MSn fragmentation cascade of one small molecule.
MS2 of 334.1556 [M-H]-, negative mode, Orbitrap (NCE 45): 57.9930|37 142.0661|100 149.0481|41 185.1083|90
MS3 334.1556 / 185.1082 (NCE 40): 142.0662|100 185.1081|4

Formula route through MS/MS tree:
C20H20N3O2-, minus C8H7NO2 gives C12H13N2-
- what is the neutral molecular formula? C20H21N3O2
- Best-matching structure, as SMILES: O=C(NO)c1ccc(Cn2c3c(c4ccccc42)CN(C)CC3)cc1
- What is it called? Tubastatin A
